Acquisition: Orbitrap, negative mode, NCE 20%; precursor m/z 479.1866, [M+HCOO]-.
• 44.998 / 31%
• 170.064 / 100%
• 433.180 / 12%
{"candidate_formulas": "C23H26N6OS (-1.1 ppm), C15H25ClF2N10O (+3.4 ppm), C25H26F4O2 (+3.5 ppm), C17H36FO7PS (-4.5 ppm); 89 CHNOPSFCl formulas within 5 ppm", "formula": "C23H26N6OS", "fragments": "433.180 C23H25N6OS-", "groups": "amide, thioether, benzene ring, pyrazole", "smiles": "Cc1ccc(-c2cc3c4nnc(SCC(=O)NC5CCCCC5)n4ccn3n2)cc1C", "name": "N-CYCLOHEXYL-2-{[9-(3,4-DIMETHYLPHENYL)PYRAZOLO[1,5-A][1,2,4]TRIAZOLO[3,4-C]PYRAZIN-3-YL]SULFANYL}ACETAMIDE"}
